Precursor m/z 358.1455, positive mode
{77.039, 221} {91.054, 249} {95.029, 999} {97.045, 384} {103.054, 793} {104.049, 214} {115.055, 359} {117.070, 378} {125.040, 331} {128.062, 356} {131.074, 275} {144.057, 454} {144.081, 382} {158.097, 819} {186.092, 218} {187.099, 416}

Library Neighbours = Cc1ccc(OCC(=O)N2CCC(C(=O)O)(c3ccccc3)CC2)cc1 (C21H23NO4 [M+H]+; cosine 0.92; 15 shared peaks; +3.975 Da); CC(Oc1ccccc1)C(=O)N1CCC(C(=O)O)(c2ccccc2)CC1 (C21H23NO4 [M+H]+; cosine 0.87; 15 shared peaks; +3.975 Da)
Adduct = [M+H]+
Neutral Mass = 357.1376
Candidate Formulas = C20H20FNO4 (+1.6 ppm), C16H25ClN3O2P (+2.6 ppm), C12H19N7O6 (-4.1 ppm); 70 CHNOPSFCl formulas within 10 ppm
Formula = C20H20FNO4
Fragments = 158.097 C11H12N+, 103.054 C8H7+, 95.029 C6H4F+
Rdbe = 11
Name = 1-[2-(4-fluorophenoxy)acetyl]-4-phenylpiperidine-4-carboxylic acid
Smiles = C(=O)(COc1ccc(F)cc1)N1CCC(C(=O)O)(c2ccccc2)CC1
Instrument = Bruker timsTOF Pro 2
Collision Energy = 60 eV
Ccs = 188.1
